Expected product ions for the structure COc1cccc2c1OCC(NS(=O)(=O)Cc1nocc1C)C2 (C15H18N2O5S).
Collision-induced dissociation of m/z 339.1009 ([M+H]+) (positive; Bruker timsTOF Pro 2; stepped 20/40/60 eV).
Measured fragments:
[163.076,100]  [103.055,32]  [135.081,25]  [339.101,25]  [105.071,17]  [131.050,11]  [77.040,9]  [91.055,7]  [79.055,6]  [120.058,6]  [137.060,5]  [189.034,4]
Ion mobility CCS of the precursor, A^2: 167.7
